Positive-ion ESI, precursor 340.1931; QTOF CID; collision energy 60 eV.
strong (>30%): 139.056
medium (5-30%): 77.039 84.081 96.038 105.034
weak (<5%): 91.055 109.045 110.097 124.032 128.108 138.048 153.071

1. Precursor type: [M+H]+
2. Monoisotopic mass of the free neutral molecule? 339.1846
3. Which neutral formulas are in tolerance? C18H26FNO4 (+3.6 ppm), C16H28F3NOS (+4.3 ppm), C11H29N7OS2 (-4.9 ppm), C15H30FNO4S (-6.3 ppm); 28 CHNOPSFCl formulas within 10 ppm
4. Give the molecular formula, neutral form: C18H26FNO4
5. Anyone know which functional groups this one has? amide; methoxy; benzene ring; morpholine; aryl fluoride
6. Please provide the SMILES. c1cc(OC)c(F)cc1CCC(=O)N1CC(COC)OC(C)(C)C1
